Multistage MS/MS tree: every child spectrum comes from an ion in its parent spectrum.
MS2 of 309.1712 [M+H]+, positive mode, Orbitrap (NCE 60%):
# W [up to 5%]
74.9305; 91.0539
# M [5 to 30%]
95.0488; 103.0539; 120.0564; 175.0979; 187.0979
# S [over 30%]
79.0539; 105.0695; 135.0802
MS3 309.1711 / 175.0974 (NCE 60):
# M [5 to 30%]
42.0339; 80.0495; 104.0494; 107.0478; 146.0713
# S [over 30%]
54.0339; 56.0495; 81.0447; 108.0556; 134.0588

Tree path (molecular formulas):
C18H21N4O+, minus C9H10O gives C9H11N4+
- Which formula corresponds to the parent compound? C18H20N4O
- Tentative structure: COc1cccc(CCNc2nccn3nc(C4CC4)cc23)c1
